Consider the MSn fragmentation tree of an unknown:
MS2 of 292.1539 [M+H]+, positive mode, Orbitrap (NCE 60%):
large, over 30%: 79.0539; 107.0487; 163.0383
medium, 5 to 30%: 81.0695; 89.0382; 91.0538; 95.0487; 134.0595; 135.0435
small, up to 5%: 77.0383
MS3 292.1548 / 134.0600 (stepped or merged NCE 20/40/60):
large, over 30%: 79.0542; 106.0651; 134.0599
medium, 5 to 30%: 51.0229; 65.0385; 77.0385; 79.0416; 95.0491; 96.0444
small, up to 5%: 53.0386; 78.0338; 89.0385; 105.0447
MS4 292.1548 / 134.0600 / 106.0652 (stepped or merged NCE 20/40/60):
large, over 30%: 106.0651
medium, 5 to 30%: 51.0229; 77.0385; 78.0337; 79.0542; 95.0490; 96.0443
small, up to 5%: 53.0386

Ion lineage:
C16H22NO4+, minus C8H14O3 gives C8H8NO+, minus CO gives C7H8N+
Question: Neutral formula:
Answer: C16H21NO4
Question: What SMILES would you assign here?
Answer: COC1CCCCC1NC(=O)c1cccc(CC(=O)O)c1
